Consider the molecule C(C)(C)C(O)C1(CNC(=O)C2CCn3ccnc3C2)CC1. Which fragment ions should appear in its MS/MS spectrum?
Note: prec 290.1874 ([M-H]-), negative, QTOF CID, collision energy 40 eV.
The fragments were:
     Mass    Height       ion
 290.1924      0.07
 288.1741      0.14
 218.1308      0.03 C12H16N3O-
 176.0824      0.13 C9H10N3O-
 164.0842      0.75 C8H10N3O-
 147.0545      0.21
 146.0714      0.39   C8H8N3-
 138.0953      0.06
 121.0774      1.00   C7H9N2-
 119.0605      0.11   C7H7N2-
  80.0382      0.38   C4H4N2-
  67.0202      0.04    C4H3O-
CCS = 175.4
